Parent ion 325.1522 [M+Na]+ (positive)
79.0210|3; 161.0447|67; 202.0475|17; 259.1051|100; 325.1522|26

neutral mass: 302.1630
formula: C17H22N2O3
smiles: COc1cn(CC(=O)NCC2CC3C=CC2C3)c(C)cc1=O
instrument: Orbitrap ID-X, MSn scans merged into one pseudo-MS2
collision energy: stepped or merged NCE 20/30/40/60
